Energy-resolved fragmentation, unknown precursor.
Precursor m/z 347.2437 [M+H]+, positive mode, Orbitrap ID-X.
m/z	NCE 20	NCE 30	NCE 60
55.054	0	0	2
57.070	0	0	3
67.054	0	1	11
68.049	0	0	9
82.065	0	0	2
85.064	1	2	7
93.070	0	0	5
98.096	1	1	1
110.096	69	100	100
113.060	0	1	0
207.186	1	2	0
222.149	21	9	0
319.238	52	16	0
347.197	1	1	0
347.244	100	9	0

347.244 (C19H31N4O2+) rules the low-energy spectrum, and 110.096 (C7H12N+) rules the high-energy one.
1. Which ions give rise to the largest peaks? 222.149 C13H20NO2+, 110.096 C7H12N+, 67.054 C5H7+
2. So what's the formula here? C19H30N4O2
3. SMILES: CC(C)(C)c1cn(C2CC3CCC(C2)N3C(=O)C2CCOCC2)nn1
